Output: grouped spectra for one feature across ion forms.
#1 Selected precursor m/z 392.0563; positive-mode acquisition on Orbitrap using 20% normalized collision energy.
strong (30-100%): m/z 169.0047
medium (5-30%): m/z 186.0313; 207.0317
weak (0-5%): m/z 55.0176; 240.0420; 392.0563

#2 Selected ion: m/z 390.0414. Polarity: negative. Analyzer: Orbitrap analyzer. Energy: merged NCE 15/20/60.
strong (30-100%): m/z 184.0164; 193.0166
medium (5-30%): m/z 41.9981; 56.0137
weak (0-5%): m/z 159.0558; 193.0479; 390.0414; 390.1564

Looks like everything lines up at 391.0490 from 392.0563 as [M+H]+, 391.0487 from 390.0414 as [M-H]- neutral.
Q: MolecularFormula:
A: C18H15Cl2N3O3
Q: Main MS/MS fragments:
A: from the [M+H]+ precursor, 207.0317 C10H8ClN2O+; 186.0313 C8H9ClNO2+; 169.0047 C8H6ClO2+; 55.0176 C3H3O+
Q: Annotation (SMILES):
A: COc1cc(C(=O)NCCc2nc(-c3cccc(Cl)c3)no2)ccc1Cl
